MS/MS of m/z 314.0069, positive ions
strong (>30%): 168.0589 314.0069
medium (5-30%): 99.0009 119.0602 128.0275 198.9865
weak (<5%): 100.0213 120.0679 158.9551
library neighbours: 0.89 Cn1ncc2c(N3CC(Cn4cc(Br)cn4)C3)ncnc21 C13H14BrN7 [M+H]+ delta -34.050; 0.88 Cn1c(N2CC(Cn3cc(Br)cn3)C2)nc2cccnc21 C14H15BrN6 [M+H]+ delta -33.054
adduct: [M+H]+
neutral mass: 312.9997
formula: C10H12BrN5S
rdbe: 7
groups: pyrazole; aryl bromide
smiles: Cc1nnc(N2CC(Cn3cc(Br)cn3)C2)s1
instrument: Orbitrap ID-X, MSn scans merged into one pseudo-MS2
collision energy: stepped or merged NCE 15/20/40/60
